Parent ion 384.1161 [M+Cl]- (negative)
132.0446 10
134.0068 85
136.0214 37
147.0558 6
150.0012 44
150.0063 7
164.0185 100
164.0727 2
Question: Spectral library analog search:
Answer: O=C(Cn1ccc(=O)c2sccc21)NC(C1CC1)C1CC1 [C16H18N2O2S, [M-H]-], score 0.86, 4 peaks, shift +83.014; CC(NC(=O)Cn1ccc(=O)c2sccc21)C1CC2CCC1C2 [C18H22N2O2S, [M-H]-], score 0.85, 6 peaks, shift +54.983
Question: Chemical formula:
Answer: C17H23N3O3S
Question: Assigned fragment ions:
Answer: 164.0185 C8H6NOS-; 150.0012 C7H4NOS-; 136.0214 C7H6NS-; 134.0068 C7H4NS-
Question: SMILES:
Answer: CC(C)(CNC(=O)Cn1ccc(=O)c2sccc21)N1CCOCC1
Question: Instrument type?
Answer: Bruker timsTOF Pro 2
Question: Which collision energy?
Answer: 60 eV
Question: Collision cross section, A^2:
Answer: 188.5
